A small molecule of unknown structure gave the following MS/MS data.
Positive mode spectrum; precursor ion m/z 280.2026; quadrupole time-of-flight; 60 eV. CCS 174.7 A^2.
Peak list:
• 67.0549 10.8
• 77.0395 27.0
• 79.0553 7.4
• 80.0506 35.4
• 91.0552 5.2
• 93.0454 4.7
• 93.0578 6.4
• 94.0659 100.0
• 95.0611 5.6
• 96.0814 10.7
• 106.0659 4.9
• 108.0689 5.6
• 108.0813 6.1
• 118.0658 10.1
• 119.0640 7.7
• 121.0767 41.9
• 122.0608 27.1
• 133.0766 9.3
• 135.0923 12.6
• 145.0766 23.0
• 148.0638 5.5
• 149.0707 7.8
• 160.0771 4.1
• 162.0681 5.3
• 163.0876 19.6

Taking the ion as [M+H]+, the neutral mass is 280.2026 - 1.0073 = 279.1953 Da.
Searched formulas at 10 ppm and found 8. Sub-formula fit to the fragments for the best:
C15H25N3O2 +2.3 ppm, 79%
C10H26ClN7 +5.4 ppm, 15%
C8H22FN9O +7.8 ppm, 34%
Fragments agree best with C15H25N3O2, which has 5 rings plus double bonds and a +2.3 ppm error.
Fragment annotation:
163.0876 C9H11N2O+, loss of C6H15NO
145.0766 C9H9N2+, loss of C6H17NO2
135.0923 C8H11N2+, loss of C7H15NO2
121.0767 C7H9N2+, loss of C8H17NO2
80.0506 C5H6N+, loss of C10H20N2O2
The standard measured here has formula C15H25N3O2 and structure Cc1ncc(C(=O)NCC(C)(O)C(C)C)c(C(C)C)n1.
